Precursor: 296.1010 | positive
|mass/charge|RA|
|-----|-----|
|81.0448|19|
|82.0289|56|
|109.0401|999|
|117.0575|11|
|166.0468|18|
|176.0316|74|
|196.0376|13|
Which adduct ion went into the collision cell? [M+H]+. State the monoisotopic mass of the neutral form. 295.0932. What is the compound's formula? C14H12F3N3O. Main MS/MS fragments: 109.0401 C5H5N2O+. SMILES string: C1CN(C(=O)c2cnn(C)c2)c2cccc(C(F)(F)F)c21. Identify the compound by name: 1-(1-methyl-1H-pyrazole-4-carbonyl)-4-(trifluoromethyl)-2,3-dihydro-1H-indole. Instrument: Bruker timsTOF Pro 2. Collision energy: 60 eV. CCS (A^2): 161.5.
